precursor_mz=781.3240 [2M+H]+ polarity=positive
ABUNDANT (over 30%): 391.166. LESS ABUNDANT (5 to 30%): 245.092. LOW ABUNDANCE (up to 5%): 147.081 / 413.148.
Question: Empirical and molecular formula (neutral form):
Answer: C23H22N2O4
Question: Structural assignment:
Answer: N(C(=O)c1ccc(C)c(NC(=O)c2ccco2)c1)C1CCOc2c(C)cccc21
Question: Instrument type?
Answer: Bruker timsTOF Pro 2
Question: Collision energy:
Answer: 20 eV
Question: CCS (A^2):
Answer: 286.1
